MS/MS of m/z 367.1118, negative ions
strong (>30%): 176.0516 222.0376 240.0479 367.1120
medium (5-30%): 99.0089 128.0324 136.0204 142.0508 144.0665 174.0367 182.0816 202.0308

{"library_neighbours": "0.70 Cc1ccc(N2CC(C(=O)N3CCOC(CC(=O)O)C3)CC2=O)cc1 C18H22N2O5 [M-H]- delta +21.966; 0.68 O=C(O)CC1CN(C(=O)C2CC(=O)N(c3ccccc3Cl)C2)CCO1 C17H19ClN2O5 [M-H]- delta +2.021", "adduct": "[M-H]-", "formula": "C17H18F2N2O5", "groups": "carboxylic acid, amide, lactam, benzene ring, morpholine, aryl fluoride", "smiles": "c1cc(N2CC(C(=O)N3CCOC(CC(=O)O)C3)CC2=O)c(F)cc1F", "name": "2-{4-[1-(2,4-difluorophenyl)-5-oxopyrrolidine-3-carbonyl]morpholin-2-yl}acetic acid", "instrument": "Bruker timsTOF Pro 2", "collision_energy": "stepped 20/40/60 eV", "ccs": "182.0"}
